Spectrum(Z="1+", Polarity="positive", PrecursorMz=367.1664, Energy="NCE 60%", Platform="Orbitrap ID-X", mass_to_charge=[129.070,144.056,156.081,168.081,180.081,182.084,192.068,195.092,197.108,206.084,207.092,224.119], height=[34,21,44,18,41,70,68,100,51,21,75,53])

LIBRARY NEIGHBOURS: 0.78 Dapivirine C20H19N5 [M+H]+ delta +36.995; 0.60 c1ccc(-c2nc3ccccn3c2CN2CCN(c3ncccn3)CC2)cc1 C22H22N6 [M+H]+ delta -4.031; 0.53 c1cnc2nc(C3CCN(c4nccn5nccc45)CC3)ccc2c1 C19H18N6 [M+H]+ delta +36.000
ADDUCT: [M+H]+
NEUTRAL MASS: 366.1593
CANDIDATE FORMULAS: C22H18N6 (-0.5 ppm), C11H23FN8O3S (-1.8 ppm), C12H27N6O3PS (-3.2 ppm); 41 CHNOPSFCl formulas within 5 ppm
FORMULA: C22H18N6
FRAGMENTS: 224.119 C14H14N3+; 207.092 C14H11N2+; 182.084 C12H10N2+; 156.081 C11H10N+; 129.070 C10H9+
SMILES: Cc1cc(C=CC#N)cc(C)c1Nc1ccnc(Nc2ccc(C#N)cc2)n1
NAME: Rilpivirine
